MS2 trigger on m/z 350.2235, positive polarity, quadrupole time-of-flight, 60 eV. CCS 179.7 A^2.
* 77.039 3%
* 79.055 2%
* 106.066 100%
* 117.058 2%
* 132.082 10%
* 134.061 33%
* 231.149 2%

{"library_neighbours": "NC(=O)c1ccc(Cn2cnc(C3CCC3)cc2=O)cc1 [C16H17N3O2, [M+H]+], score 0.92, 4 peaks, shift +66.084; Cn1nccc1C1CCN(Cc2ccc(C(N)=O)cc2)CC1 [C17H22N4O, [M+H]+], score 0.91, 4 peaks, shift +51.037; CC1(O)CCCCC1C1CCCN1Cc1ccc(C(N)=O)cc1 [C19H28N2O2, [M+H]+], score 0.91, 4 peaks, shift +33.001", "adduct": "[M+H]+", "formula": "C22H27N3O", "diagnostic_ions": "77.039 = phenyl", "smiles": "C1CN(CC2CCN(Cc3ccc(C(N)=O)cc3)CC2)c2ccccc21"}
